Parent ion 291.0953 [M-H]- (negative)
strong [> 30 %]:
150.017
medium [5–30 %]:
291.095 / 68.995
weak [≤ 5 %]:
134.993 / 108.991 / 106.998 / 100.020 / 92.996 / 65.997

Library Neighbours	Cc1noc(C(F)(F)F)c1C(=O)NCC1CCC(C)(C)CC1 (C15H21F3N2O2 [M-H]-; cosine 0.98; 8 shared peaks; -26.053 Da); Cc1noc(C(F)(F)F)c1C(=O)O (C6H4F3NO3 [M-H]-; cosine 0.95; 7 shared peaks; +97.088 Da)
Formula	C12H15F3N2O3
Smiles	Cc1noc(C(F)(F)F)c1C(=O)NCC1(C)CCOC1
Instrument	Bruker timsTOF Pro 2
Collision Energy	20/40/60 eV combined
Ccs	168.8
